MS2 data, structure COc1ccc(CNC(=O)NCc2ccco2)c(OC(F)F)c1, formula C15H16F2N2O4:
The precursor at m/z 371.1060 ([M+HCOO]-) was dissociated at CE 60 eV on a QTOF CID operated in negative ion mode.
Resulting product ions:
Intense	137.047, 152.072
Moderate	117.021, 121.029
